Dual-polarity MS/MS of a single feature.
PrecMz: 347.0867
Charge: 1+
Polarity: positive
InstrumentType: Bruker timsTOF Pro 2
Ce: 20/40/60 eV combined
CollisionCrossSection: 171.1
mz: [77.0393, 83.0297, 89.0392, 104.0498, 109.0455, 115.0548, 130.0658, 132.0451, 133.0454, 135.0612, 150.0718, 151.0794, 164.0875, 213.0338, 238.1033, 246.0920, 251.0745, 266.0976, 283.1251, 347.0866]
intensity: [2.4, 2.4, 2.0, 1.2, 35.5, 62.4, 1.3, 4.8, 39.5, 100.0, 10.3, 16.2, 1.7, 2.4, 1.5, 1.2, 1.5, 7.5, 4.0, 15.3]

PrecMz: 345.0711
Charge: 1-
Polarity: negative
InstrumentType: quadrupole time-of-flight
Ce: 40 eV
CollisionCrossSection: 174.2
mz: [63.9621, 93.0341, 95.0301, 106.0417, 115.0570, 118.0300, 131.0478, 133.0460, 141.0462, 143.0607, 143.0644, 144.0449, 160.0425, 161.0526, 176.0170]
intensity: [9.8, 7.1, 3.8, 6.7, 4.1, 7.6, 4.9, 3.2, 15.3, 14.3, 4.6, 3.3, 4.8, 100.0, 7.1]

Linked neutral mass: 346.0794 from 347.0867 as [M+H]+, 346.0784 from 345.0711 as [M-H]-
{"formula": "C17H15FN2O3S", "fragments": "from the [M-H]- precursor, 176.0170 C9H6NOS-, 133.0460 C9H6F-, 118.0300 C7H4NO-, 95.0301 C6H4F-, 63.9621 O2S-", "smiles": "O=S(=O)(Cc1noc2ccccc12)NC1(c2ccccc2F)CC1"}
